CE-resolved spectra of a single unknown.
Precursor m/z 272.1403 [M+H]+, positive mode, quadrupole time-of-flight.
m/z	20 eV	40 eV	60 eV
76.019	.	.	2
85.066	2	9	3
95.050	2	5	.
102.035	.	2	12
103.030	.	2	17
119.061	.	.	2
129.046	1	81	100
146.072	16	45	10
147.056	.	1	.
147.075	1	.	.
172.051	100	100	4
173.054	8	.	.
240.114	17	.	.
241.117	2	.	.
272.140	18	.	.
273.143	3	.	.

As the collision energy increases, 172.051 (C9H6N3O+) gives way to 129.046 (C8H5N2+) as the dominant ion.
Question: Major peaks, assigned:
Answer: 240.114 C14H14N3O+, 172.051 C9H6N3O+, 146.072 C8H8N3+, 129.046 C8H5N2+
Question: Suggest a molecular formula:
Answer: C15H17N3O2
Question: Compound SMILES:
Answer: C1CCC1(CC(=O)Nc1nccc2ncccc12)OC
